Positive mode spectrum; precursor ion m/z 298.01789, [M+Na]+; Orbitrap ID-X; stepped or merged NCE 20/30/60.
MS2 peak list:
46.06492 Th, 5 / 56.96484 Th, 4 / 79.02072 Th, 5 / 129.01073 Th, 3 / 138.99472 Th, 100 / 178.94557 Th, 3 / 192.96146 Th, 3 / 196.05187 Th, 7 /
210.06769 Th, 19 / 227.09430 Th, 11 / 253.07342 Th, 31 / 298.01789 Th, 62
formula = C10H13NO4S2
groups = carboxylic acid, sulfonamide, pyrrolidine, thiophene
smiles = Cc1ccc(S(=O)(=O)N2CCCC2C(=O)O)s1
